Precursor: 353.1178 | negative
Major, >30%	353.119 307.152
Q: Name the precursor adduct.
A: [M+Cl]-
Q: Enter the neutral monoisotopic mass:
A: 318.1481
Q: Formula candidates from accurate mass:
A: C19H18N4O (+1.1 ppm), C11H19F5N4O (+1.6 ppm), C12H24F2O7 (-1.9 ppm); 20 CHNOPSFCl formulas within 5 ppm
Q: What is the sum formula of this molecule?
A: C19H18N4O
Q: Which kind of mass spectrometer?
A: Orbitrap ID-X
Q: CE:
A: 15% (normalized)
